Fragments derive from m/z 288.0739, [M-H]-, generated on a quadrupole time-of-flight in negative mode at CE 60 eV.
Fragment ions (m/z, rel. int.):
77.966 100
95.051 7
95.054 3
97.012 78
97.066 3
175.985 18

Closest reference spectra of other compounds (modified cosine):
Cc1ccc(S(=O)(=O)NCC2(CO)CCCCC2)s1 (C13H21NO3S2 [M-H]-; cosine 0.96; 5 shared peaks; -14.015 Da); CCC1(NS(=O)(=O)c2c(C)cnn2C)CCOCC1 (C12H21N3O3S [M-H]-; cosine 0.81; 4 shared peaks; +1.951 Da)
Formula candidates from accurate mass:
C8H16FNO9 (+0.9 ppm), C12H19NO3S2 (+1.9 ppm), C7H14F3N5O2S (-3.0 ppm), C11H22Cl2FNS (-7.7 ppm), C10H8FN9O (-8.3 ppm); 35 CHNOPSFCl formulas within 10 ppm
Q: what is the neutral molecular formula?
C12H19NO3S2
Interpreted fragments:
175.985 C5H6NO2S2-; 97.012 C5H5S-; 95.051 C6H7O-; 77.966 NO2S-
Molecular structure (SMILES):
Cc1ccc(S(=O)(=O)NCC2CCCCC2O)s1
